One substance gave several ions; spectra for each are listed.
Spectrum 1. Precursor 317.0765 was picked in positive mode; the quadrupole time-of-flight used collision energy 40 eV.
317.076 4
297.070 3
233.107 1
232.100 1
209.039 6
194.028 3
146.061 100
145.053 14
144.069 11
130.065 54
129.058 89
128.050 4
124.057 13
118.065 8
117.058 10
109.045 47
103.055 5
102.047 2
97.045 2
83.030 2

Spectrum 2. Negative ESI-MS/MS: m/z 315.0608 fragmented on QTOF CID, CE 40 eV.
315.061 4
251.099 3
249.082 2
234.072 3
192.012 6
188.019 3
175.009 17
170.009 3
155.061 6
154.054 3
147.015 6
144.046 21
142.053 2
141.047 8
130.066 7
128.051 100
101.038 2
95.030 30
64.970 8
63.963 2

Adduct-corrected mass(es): 316.0692 from 317.0765 as [M+H]+, 316.0681 from 315.0608 as [M-H]-.
1. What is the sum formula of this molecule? C16H13FN2O2S
2. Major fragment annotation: from the [M+H]+ precursor, 297.070 C16H13N2O2S+, 194.028 C9H8NO2S+, 130.065 C9H8N+, 124.057 C7H7FN+, 109.045 C7H6F+
3. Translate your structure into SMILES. O=S(=O)(NCc1ccc(F)cc1)c1cccc2cnccc12
